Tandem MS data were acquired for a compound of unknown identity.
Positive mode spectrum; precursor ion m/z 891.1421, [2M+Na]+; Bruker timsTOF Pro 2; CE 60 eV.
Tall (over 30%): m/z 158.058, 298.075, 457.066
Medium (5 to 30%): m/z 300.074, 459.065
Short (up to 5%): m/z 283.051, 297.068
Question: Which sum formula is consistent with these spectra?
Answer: C20H19FN2O4S2
Question: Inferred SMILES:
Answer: COc1ccccc1N(CC(=O)NCc1cccs1)S(=O)(=O)c1ccc(F)cc1
Question: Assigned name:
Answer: 2-[N-(2-methoxyphenyl)-4-fluorobenzenesulfonamido]-N-[(thiophen-2-yl)methyl]acetamide
